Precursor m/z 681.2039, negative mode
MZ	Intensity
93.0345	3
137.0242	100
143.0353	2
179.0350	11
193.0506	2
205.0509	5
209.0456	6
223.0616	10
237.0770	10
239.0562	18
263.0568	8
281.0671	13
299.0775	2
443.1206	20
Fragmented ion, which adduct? [M-H]-. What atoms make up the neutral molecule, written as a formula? C31H38O17. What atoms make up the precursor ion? C31H37O17-. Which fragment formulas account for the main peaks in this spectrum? 443.1206 C19H23O12-, 281.0671 C13H13O7-, 239.0562 C11H11O6-, 179.0350 C9H7O4-, 137.0242 C7H5O3-. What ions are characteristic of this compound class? 179.0350 = caffeate. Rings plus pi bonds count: 13. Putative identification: Tenuifoliside A. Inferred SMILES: COc1cc(C=CC(=O)OC2C(O)C(CO)OC2(CO)OC2OC(COC(=O)c3ccc(O)cc3)C(O)C(O)C2O)cc(OC)c1OC. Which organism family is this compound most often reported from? Polygalaceae. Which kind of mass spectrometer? Orbitrap ID-X. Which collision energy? NCE 30%.
